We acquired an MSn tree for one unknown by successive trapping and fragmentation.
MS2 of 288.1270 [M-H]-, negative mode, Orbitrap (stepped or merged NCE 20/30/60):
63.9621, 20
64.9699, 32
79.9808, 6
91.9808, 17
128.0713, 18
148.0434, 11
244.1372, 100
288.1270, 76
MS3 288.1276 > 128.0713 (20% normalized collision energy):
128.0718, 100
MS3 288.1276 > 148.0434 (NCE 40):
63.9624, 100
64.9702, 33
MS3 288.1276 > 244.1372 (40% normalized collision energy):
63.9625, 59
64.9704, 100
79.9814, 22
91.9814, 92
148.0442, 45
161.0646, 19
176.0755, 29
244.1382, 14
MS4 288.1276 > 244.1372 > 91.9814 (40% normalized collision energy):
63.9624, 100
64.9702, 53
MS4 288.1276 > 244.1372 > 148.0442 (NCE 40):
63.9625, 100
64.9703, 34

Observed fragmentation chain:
C13H22NO4S- -(C7H12O2S)-> C6H10NO2-
C13H22NO4S- -(C8H12O2)-> C5H10NO2S-
C13H22NO4S- -(CO2)-> C12H22NO2S- -(C11H20)-> CH2NO2S-
C13H22NO4S- -(CO2)-> C12H22NO2S- -(C7H12)-> C5H10NO2S-
Question: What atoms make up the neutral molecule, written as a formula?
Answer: C13H23NO4S
Question: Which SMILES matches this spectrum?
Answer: CC1CN(S(=O)(=O)CC2CCCCC2)CC1C(=O)O
